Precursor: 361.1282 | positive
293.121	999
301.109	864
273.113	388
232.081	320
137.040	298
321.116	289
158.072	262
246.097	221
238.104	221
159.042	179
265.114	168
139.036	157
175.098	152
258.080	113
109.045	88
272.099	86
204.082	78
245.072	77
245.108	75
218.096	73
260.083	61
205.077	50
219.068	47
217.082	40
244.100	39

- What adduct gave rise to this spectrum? [M+H]+
- What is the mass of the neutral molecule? 360.1198
- Determine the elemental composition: C18H15F3N4O
- Major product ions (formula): 321.116 C18H14FN4O+; 301.109 C18H13N4O+; 273.113 C17H13N4+
- In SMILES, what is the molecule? Cc1nc(-c2cccc(NC(=O)Cc3ccccc3C(F)(F)F)c2)n[nH]1
- Which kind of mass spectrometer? Bruker timsTOF Pro 2
- Energy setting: 40 eV
- Collision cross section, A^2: 188.1
